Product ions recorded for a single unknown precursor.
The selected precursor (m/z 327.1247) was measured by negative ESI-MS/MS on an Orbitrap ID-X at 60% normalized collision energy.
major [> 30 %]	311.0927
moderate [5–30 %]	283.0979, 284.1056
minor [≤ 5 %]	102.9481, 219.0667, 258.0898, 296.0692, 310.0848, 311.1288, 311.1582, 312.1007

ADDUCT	[M-H]-
FORMULA	C20H16N4O
SMILES	n1c2ccccc2n2c(Nc3cccc(OC)c3)cc(C)c(C#N)c12
